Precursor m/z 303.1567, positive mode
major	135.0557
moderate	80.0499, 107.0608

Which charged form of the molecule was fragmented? [M+H]+
What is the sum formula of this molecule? C14H18N6O2
Which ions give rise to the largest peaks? 135.0557 C7H7N2O+, 107.0608 C6H7N2+, 80.0499 C5H6N+
SMILES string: CNc1ccc(C(=O)N2CCCCC2c2nc(=O)[nH][nH]2)cn1
Which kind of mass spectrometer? Bruker timsTOF Pro 2
CE: 40 eV
CCS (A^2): 179.9
